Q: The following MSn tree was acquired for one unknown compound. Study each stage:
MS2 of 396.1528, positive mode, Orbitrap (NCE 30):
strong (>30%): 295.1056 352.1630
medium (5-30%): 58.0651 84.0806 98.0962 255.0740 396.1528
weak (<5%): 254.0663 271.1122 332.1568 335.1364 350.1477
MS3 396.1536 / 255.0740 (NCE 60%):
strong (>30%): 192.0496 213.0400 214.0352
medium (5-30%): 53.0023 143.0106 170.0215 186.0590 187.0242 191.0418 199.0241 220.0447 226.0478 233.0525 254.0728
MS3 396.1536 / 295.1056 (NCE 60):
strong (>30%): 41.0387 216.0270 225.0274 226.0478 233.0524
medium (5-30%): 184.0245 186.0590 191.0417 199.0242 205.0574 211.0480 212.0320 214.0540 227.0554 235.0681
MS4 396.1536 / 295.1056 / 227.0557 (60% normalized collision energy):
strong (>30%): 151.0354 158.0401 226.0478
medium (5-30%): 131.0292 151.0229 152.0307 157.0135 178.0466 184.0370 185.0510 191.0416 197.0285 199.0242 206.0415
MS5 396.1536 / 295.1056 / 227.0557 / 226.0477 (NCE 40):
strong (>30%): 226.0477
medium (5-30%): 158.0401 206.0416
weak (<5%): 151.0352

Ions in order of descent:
C19H21F3N3O3+, minus C7H11NO2 gives C12H10F3N2O+
C19H21F3N3O3+, minus C4H7NO2 gives C15H14F3N2O+, minus C4H6N gives C11H8F3NO+, minus H gives C11H7F3NO+
1. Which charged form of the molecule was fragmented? [M+H]+
2. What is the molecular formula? C19H20F3N3O3
3. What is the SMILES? CC1CN(c2c(F)c(F)c3c(=O)c(C(=O)O)cn(C4CC4)c3c2F)CC(C)N1
4. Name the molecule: Orbifloxacin
